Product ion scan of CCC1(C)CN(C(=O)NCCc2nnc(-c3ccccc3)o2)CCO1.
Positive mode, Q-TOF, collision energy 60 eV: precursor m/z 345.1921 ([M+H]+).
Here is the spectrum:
DOMINANT (above 30% of base peak): [119.0610 [C7H7N2+], 77.0391 [C6H5+], 145.0403 [C8H5N2O+], 105.0340, 104.0501, 162.0671]
INTERMEDIATE (5-30%): [173.0713 [C10H9N2O+], 130.1230 [C7H16NO+], 118.0653, 145.0766 [C9H9N2+], 161.0715 [C9H9N2O+], 131.0604 [C8H7N2+], 70.0293 [C3H4NO+], 130.0657, 216.0779 [C11H10N3O2+], 112.1122 [C7H14N+]]
CCS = 187.4
